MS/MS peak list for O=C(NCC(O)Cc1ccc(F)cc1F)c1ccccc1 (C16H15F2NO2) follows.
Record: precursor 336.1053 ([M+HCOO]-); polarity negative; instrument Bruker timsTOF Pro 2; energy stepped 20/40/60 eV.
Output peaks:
High, over 30%: 162.056	270.093	272.090
Mid, 5 to 30%: 120.043	121.028	127.036	290.100
Low, up to 5%: 77.039	84.008	105.035	111.025	132.045	134.062	146.039	163.055	291.099
Collision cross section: 176.9
